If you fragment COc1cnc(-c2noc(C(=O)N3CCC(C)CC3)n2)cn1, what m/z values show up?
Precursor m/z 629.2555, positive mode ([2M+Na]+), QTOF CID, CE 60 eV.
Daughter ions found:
83.087;0.08[C6H11+] 126.090;0.10 164.059;0.06 233.139;0.76 326.123;1.00[C14H17N5NaO3+]
CCS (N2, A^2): 248.9
